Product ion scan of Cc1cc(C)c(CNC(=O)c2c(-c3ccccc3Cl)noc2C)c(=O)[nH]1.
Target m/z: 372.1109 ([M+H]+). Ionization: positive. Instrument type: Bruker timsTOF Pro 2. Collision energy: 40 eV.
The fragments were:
{"data": [[93.0580,3],[108.0814,10],[124.0763,6],[136.0763,100],[178.0062,4]]}
Collision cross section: 182.4
